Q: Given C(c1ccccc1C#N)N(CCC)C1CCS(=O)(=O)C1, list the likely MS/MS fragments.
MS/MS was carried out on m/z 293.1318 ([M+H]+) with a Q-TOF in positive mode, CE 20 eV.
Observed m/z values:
Ion m/z    int        Annotation
--------------------------------
116.0502   46         C8H6N+
133.0766   3          C8H9N2+
175.1240   43         C11H15N2+
176.0744   7          C7H14NO2S+
213.1393   13         C14H17N2+
251.0862   10         C12H15N2O2S+
293.1331   100        C15H21N2O2S+
